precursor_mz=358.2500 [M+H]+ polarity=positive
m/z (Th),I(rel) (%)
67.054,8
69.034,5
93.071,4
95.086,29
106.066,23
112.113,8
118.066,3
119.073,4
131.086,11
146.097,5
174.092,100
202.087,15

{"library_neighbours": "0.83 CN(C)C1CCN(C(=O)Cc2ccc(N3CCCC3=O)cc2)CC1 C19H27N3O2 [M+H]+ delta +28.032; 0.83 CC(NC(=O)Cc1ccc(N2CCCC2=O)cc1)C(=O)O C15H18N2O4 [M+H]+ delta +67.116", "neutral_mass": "357.2416", "candidate_formulas": "C21H31N3O2 (+3.1 ppm), C18H35ClF3N (+4.8 ppm), C16H32ClN7 (+5.5 ppm), C10H31N9O5 (-5.9 ppm), C18H32F5N (-7.7 ppm); 21 CHNOPSFCl formulas within 10 ppm", "formula": "C21H31N3O2", "smiles": "CN(C)C1(CNC(=O)Cc2ccc(N3CCCC3=O)cc2)CCCCC1", "instrument": "Bruker timsTOF Pro 2", "collision_energy": "60 eV", "ccs": "187.4"}
